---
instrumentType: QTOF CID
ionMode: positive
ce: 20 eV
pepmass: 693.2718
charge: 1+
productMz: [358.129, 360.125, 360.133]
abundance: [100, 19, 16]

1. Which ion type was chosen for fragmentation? [2M+Na]+
2. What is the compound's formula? C17H22ClN3O2
3. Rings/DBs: 8
